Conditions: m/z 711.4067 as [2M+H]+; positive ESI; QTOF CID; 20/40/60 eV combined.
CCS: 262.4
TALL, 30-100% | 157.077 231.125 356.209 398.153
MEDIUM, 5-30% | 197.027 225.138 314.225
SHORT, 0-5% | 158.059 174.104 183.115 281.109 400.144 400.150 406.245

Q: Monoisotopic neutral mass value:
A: 355.2008
Q: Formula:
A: C19H25N5O2
Q: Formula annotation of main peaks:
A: 356.209 C19H26N5O2+; 231.125 C12H15N4O+; 174.104 C10H12N3+; 157.077 C10H9N2+
Q: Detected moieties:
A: amide; urea; benzene ring; pyrazole
Q: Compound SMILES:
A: O=C(CNC(=O)NC1CCCCC1)NCc1ccc(-c2ccn[nH]2)cc1
